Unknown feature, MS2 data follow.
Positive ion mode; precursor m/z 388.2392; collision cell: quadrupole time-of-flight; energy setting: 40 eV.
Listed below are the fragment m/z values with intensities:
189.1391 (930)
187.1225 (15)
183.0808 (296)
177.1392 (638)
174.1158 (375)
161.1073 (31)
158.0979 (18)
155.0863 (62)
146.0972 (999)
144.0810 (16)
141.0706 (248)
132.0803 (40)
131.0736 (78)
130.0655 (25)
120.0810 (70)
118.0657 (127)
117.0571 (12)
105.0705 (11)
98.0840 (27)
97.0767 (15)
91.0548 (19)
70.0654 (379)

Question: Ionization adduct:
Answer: [M+H]+
Question: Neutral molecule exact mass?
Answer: 387.2311
Question: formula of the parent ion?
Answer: C25H30N3O+
Question: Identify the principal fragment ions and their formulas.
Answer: 189.1391 C12H17N2+, 177.1392 C11H17N2+, 146.0972 C10H12N+
Question: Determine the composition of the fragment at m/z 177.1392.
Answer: C11H17N2+
Question: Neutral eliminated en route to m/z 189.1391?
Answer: C13H13NO
Question: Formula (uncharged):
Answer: C25H29N3O
Question: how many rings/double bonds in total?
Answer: 13
Question: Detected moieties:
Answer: amide, tertiary amine, aniline nitrogen, benzene ring, piperazine
Question: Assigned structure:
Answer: CN1CCN(c2ccccc2CNC(=O)CCc2ccc3ccccc3c2)CC1
